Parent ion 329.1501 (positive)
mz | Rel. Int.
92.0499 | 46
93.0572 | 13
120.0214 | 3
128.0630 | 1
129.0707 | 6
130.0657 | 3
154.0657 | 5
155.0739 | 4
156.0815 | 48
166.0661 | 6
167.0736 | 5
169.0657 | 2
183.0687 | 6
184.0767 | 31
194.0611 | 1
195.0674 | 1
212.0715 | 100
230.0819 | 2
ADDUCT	[M+H]+
NEUTRAL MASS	328.1423
CANDIDATE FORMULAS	C18H20N2O4 (+1.6 ppm), C16H25FN2S2 (-4.6 ppm), C13H20F4N2O3 (+5.5 ppm); 49 CHNOPSFCl formulas within 10 ppm
FORMULA	C18H20N2O4
NAME	2-({3-[(pyridin-3-yl)methoxy]phenyl}formamido)pentanoic acid
SMILES	CCCC(NC(=O)c1cccc(OCc2cccnc2)c1)C(=O)O
INSTRUMENT	Bruker timsTOF Pro 2
COLLISION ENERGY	40 eV
CCS	173.5
